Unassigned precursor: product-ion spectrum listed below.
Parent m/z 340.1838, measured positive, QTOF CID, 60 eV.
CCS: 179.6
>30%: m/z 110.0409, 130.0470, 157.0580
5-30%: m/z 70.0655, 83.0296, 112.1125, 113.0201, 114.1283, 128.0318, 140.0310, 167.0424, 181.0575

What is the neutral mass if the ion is [M+H]+? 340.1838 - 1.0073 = 339.1765 Da.
Mass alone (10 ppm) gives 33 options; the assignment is C17H23F2N3O2, error +2.0 ppm, RDBE 7.
Product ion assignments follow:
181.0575 C9H7F2N2+, loss of C8H17NO2
167.0424 C8H5F2N2+, loss of C9H19NO2
157.0580 C7H7F2N2+, loss of C10H17NO2
140.0310 C7H4F2N+, loss of C10H20N2O2
130.0470 C6H6F2N+, loss of C11H18N2O2
128.0318 C6H4F2N+, loss of C11H20N2O2
113.0201 C6H3F2+, loss of C11H21N3O2
112.1125 C7H14N+, loss of C10H10F2N2O2
70.0655 C4H8N+, loss of C13H16F2N2O2
Each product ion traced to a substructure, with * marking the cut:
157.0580 *CNc1cc(F)c(F)cc1N*
140.0310 *CNc1cc(F)c(F)cc1*
113.0201 *c1cc(F)c(F)cc1*
112.1125 *N1C(C)CCCC1C
Pretty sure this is N-(2-{[2-(2,6-dimethylpiperidin-1-yl)-2-oxoethyl]amino}-4,5-difluorophenyl)acetamide, C17H23F2N3O2, SMILES CC(=O)Nc1cc(F)c(F)cc1NCC(=O)N1C(C)CCCC1C.
Exact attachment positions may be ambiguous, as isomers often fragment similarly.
